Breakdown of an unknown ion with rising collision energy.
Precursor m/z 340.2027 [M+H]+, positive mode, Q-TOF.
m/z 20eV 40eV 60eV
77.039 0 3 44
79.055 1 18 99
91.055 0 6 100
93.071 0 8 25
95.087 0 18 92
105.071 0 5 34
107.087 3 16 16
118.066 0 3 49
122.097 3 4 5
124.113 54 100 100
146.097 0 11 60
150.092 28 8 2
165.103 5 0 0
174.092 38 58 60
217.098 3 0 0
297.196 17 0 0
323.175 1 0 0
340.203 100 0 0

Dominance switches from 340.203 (C20H26N3O2+) to 124.113 (C8H14N+) across the collision energy range.
FRAGMENTS: 297.196 C19H25N2O+, 174.092 C11H12NO+, 150.092 C9H12NO+, 146.097 C10H12N+, 124.113 C8H14N+, 118.066 C8H8N+, 107.087 C8H11+, 105.071 C8H9+
FORMULA: C20H25N3O2
SMILES: O=C(NCc1cccc(N2CCCC2=O)c1)N1CC2CC=CCC2C1
